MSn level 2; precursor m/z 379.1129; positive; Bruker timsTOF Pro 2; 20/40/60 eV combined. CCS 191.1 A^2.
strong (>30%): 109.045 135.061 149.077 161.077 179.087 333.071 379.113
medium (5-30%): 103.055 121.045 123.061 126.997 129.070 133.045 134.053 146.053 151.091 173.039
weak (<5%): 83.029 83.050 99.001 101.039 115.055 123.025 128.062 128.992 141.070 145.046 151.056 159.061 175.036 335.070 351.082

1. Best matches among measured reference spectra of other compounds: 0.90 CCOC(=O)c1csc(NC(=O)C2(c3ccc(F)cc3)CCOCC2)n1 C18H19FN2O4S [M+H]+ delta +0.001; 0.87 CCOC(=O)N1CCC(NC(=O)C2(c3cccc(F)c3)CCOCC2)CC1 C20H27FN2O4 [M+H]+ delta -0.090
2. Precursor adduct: [M+H]+
3. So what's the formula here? C18H19FN2O4S
4. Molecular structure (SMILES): CCOC(=O)c1csc(NC(=O)C2(c3cccc(F)c3)CCOCC2)n1
5. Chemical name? ethyl 2-[4-(3-fluorophenyl)oxane-4-amido]-1,3-thiazole-4-carboxylate
